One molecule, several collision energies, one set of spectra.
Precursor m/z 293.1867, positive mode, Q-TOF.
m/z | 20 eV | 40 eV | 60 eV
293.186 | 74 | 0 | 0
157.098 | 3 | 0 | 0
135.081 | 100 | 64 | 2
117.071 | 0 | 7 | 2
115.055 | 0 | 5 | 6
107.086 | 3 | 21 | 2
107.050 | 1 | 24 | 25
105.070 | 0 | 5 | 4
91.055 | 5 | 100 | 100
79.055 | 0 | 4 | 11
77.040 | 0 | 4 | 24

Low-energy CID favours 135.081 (C9H11O+), whereas high-energy CID favours 91.055 (C7H7+).
Adduct: [M+H]+
Fragments: 135.081 C9H11O+; 107.086 C8H11+; 107.050 C7H7O+; 91.055 C7H7+; 79.055 C6H7+; 77.040 C6H5+
Formula: C16H24N2O3
Smiles: CCOc1ccccc1CN1CCN(CC(=O)O)C(C)C1
Name: 2-{4-[(2-ethoxyphenyl)methyl]-2-methylpiperazin-1-yl}acetic acid
